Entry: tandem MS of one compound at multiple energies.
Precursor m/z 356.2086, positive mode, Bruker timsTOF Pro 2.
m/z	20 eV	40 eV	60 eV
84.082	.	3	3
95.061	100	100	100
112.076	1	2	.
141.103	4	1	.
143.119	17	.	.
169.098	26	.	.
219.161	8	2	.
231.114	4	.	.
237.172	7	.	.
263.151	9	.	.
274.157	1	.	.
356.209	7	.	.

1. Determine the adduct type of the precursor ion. [M+H]+
2. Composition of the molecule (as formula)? C19H25N5O2
3. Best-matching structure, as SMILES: CN(Cc1cnn(C)c1)C(=O)C1CCCN(C(=O)Nc2ccccc2)C1
